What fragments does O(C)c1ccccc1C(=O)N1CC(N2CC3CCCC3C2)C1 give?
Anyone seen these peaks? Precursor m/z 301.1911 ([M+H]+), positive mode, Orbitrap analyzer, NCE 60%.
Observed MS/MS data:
30-100%:
135.044 [C8H7O2+] 150.128 [C10H16N+]
5-30%:
81.070 [C6H9+] 95.049 [C6H7O+] 124.112 [C8H14N+]
0-5%:
68.049 [C4H6N+] 70.065 [C4H8N+] 77.038 [C6H5+] 79.054 [C6H7+] 93.070 [C7H9+] 95.085 [C7H11+] 105.045 [C6H5N2+]
